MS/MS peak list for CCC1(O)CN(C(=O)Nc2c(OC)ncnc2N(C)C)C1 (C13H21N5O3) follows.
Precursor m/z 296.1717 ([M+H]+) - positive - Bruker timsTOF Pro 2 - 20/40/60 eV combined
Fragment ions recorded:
195.0892 100 C8H11N4O2+
180.0648 21
151.0627 13 C6H7N4O+
151.0384 8
102.0921 7 C5H12NO+
296.1722 6 C13H22N5O3+
167.0940 3 C7H11N4O+
152.0462 3 C6H6N3O2+
179.0576 3 C7H7N4O2+
98.0720 3 C4H8N3+
84.0815 2 C5H10N+
